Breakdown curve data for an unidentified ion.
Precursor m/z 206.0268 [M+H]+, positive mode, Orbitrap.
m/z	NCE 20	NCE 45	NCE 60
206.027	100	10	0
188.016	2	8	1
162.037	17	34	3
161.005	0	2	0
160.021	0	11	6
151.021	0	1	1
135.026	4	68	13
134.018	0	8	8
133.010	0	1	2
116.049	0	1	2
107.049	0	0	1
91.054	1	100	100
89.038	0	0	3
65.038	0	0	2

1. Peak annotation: 162.037 C9H8NS+; 160.021 C9H6NS+
2. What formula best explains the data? C10H7NO2S
3. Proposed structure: O=C(O)c1ccc(-c2cscn2)cc1
